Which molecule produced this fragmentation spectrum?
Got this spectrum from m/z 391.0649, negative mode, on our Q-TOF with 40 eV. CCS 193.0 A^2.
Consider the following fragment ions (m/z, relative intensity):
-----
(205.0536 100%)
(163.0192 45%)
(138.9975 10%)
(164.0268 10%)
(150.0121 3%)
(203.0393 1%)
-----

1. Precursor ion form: [M+HCOO]-
2. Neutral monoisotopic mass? 346.0655
3. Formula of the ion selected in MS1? C17H16ClN4O3S-
4. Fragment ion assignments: 205.0536 C11H10ClN2-; 164.0268 C9H7ClN-; 138.9975 C5H3N2OS-
5. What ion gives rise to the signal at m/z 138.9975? C5H3N2OS-
6. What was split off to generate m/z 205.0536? C6H6N2O3S
7. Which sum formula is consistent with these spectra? C16H15ClN4OS
8. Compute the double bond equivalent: 11
9. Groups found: urea; benzene ring; indole; thiazole; aryl chloride
10. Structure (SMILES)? O=C(NCc1cscn1)N1CCn2c(cc3c(Cl)cccc32)C1
11. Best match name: 9-chloro-N-[(1,3-thiazol-4-yl)methyl]-1H,2H,3H,4H-pyrazino[1,2-a]indole-2-carboxamide
